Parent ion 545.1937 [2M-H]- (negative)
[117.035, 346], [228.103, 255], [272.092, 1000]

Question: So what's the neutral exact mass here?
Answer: 273.1001
Question: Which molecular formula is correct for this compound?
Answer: C15H15NO4
Question: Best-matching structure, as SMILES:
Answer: OC(=O)C1CCCN(C(=O)c2coc3ccccc23)C1
Question: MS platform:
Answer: Bruker timsTOF Pro 2
Question: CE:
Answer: stepped 20/40/60 eV
Question: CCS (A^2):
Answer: 227.2
